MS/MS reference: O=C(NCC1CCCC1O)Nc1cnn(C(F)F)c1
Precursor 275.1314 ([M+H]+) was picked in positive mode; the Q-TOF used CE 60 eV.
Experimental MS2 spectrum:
m/z 81.069|100 / 79.054|53 / 87.035|47 / 77.038|44 / 91.055|33 / 110.034|32 / 98.097|26 / 110.038|12 / 132.035|11 / 78.014|10 / 94.040|8 / 116.050|7 / 82.066|6 / 129.049|6 / 111.033|5 / 105.026|5 / 146.061|5 / 158.041|5 / 90.037|4 / 135.028|4
CCS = 162.8
